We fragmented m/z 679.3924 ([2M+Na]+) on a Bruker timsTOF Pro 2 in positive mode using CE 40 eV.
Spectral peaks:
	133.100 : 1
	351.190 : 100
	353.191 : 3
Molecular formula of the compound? C17H24N6O
Write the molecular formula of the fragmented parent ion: C34H48N12NaO2+
Output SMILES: N(Cc1nnc2n1CCCCC2)C(=O)c1cn(C)nc1C1CCC1
